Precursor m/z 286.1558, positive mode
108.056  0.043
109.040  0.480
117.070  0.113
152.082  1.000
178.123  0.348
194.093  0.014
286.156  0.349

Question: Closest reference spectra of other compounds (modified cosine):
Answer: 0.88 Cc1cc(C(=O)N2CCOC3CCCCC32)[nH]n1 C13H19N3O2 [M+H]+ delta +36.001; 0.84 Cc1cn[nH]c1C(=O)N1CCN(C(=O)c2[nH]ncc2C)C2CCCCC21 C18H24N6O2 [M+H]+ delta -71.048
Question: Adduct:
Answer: [M+H]+
Question: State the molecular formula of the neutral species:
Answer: C16H19N3O2
Question: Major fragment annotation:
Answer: 178.123 C11H16NO+; 152.082 C7H10N3O+; 117.070 C9H9+; 109.040 C5H5N2O+; 108.056 C5H6N3+
Question: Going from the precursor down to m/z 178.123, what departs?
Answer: C5H4N2O
Question: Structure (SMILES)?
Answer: Cc1c[nH]nc1C(=O)N1CCOCC1Cc1ccccc1
Question: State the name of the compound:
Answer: 3-benzyl-4-(4-methyl-1H-pyrazole-3-carbonyl)morpholine
Question: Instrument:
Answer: Bruker timsTOF Pro 2
Question: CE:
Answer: 20 eV
Question: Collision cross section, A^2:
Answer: 161.2
